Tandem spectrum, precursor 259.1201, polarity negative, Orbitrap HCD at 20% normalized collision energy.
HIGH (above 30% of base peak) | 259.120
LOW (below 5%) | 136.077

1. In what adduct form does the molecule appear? [M-H]-
2. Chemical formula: C13H16N4O2
3. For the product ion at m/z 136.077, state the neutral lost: C5H5N3O
4. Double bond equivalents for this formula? 8
5. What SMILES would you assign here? CC(C)c1cc(C(=O)Nc2ccnn2C)cc(=O)[nH]1
